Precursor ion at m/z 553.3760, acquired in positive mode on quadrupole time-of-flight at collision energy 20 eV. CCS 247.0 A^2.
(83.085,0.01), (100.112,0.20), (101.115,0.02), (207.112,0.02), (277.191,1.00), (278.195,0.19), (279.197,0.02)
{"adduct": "[2M+H]+", "neutral_mass": "276.1838", "formula": "C16H24N2O2", "groups": "methoxy, urea, benzene ring", "smiles": "COc1cc(CNC(=O)NCC2CC2(C)C)ccc1C"}
